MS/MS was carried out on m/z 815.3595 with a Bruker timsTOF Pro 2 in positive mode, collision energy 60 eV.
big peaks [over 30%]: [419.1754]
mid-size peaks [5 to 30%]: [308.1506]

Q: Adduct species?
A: [2M+Na]+
Q: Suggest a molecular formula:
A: C23H25FN2O3
